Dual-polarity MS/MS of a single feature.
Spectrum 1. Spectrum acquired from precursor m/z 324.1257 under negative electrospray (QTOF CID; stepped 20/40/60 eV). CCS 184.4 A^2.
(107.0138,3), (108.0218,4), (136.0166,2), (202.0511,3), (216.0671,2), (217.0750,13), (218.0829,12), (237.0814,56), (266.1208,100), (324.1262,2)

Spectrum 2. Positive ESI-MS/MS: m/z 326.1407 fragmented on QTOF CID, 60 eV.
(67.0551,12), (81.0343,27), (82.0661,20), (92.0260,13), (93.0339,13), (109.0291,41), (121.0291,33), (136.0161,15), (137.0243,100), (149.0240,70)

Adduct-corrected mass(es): 325.1330 from 324.1257 as [M-H]-, 325.1334 from 326.1407 as [M+H]+.
Give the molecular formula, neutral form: C16H20FNO5
Which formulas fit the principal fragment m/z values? from the [M-H]- precursor, 266.1208 C14H17FNO3-; 237.0814 C12H12FNO3-; 217.0750 C12H11NO3-
Output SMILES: CCOc1cc(C(=O)N2CC(C)C(F)C2)ccc1OCC(=O)O
